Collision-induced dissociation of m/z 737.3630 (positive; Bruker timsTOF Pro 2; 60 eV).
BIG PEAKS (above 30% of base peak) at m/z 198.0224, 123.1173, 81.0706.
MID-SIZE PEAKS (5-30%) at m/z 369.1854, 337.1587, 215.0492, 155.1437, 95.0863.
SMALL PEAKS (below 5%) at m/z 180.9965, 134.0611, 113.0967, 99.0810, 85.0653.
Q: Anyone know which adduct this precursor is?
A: [2M+H]+
Q: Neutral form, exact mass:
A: 368.1770
Q: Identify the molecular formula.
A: C18H28N2O4S
Q: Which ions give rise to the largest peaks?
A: 198.0224 C8H8NO3S+, 123.1173 C9H15+, 81.0706 C6H9+
Q: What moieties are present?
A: amide, methoxy, sulfonamide, benzene ring
Q: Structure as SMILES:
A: CCC1(CC)C(NC(=O)c2cc(C)ccc2S(N)(=O)=O)C(C)C1OC
Q: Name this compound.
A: N-(2,2-diethyl-3-methoxy-4-methylcyclobutyl)-5-methyl-2-sulfamoylbenzamide
